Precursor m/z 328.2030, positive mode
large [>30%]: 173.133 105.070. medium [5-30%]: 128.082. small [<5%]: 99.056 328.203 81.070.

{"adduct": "[M+H]+", "candidate_formulas": "C18H30ClNO2 (-2.4 ppm), C10H27FN7O2P (+2.9 ppm), C19H25N3O2 (+3.2 ppm), C16H29ClF3N (+5.1 ppm); 27 CHNOPSFCl formulas within 10 ppm", "formula": "C19H25N3O2", "smiles": "CCc1nnc(CNC(=O)C2(c3ccccc3C)CCCCC2)o1", "name": "N-[(5-ethyl-1,3,4-oxadiazol-2-yl)methyl]-1-(2-methylphenyl)cyclohexane-1-carboxamide", "instrument": "Bruker timsTOF Pro 2", "collision_energy": "20 eV", "ccs": "180.3"}
